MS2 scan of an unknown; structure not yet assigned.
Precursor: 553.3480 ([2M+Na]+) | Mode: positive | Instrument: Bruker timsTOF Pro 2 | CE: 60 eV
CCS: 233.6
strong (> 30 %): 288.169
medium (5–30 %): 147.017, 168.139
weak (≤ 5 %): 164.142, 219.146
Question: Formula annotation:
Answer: C14H23N3O2
Question: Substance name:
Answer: 2-(2-methylpropyl)-N-[(1,2-oxazol-3-yl)methyl]piperidine-1-carboxamide
Question: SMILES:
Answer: CC(C)CC1CCCCN1C(=O)NCc1ccon1
